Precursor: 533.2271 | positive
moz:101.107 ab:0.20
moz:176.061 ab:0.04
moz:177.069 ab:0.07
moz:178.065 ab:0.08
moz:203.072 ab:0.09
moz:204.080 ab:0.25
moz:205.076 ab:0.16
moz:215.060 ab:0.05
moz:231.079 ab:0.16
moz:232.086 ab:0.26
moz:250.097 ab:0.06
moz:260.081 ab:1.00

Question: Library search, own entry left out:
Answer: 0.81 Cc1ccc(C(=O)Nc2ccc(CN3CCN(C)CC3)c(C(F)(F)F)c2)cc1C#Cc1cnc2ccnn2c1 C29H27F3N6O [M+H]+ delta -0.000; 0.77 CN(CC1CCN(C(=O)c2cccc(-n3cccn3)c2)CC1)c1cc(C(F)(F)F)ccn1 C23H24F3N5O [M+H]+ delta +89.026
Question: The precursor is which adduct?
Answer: [M+H]+
Question: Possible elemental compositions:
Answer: C29H27F3N6O (0.0 ppm), C25H38ClF5O2S (-0.6 ppm), C27H37F4O2PS (+1.9 ppm), C17H38FN8O4PS2 (+3.6 ppm), C25H38ClFN2O5S (+4.6 ppm); 200 CHNOPSFCl formulas within 5 ppm
Question: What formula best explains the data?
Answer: C29H27F3N6O
Question: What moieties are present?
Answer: amide; tertiary amine; benzene ring; pyridine; piperazine; pyrazole; trifluoromethyl
Question: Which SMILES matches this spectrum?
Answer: Cc1ccc(C(=O)Nc2ccc(CN3CCN(C)CC3)c(C(F)(F)F)c2)cc1C#Cc1cnc2[nH]ncc2c1
Question: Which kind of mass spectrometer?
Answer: Orbitrap ID-X
Question: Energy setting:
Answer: 60% (normalized)
